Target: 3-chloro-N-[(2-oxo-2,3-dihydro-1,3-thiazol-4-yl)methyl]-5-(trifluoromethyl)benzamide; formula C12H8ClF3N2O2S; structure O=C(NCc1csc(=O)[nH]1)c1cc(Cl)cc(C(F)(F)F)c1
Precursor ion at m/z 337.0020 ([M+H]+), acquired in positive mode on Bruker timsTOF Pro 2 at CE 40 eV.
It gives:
70.0288:32.5
70.9953:5.5
114.0011:100.0 = C4H4NOS+
178.9879:14.7
206.9827:63.2
224.0091:32.5 = C8H6ClF3NO+
CCS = 176.5
